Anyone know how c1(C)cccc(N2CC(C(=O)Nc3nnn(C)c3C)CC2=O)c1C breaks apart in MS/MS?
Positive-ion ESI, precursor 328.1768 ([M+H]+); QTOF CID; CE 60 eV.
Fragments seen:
<pre>
(77.0389 14%)
(79.0544 16%)
(103.0547 15%)
(105.0702 67%)
(106.0655 18%)
(119.0735 12%)
(121.0892 16%)
(134.0971 100%)
</pre>
